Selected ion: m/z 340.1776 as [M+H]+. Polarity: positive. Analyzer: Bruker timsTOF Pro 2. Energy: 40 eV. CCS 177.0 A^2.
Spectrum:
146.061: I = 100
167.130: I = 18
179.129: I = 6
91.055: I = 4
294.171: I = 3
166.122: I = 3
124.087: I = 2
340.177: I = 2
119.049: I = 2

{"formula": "C18H21N5O2", "smiles": "CC(C)c1nnc2n1CCN(C(=O)CN1Cc3ccccc3C1=O)C2"}
